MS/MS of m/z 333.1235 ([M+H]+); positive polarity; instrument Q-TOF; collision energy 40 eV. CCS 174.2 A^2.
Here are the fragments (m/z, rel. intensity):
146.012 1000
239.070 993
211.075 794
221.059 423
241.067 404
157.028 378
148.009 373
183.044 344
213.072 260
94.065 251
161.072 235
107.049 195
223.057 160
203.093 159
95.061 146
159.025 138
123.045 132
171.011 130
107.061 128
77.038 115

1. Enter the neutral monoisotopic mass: 332.1152
2. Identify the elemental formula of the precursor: C15H18ClN6O+
3. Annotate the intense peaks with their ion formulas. 239.070 C10H12ClN4O+; 221.059 C10H10ClN4+; 211.075 C9H12ClN4+; 183.044 C7H8ClN4+; 157.028 C5H6ClN4+
4. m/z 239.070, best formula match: C10H12ClN4O+
5. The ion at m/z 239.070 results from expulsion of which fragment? C5H6N2
6. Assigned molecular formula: C15H17ClN6O
7. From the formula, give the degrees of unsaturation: 10
8. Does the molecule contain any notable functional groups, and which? amide, aniline nitrogen, pyridine, piperidine, pyrimidine, aryl chloride
9. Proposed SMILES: Nc1ncnc(N2CCCC(C(=O)Nc3ccccn3)C2)c1Cl
10. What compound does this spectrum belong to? 1-(6-amino-5-chloropyrimidin-4-yl)-N-(pyridin-2-yl)piperidine-3-carboxamide
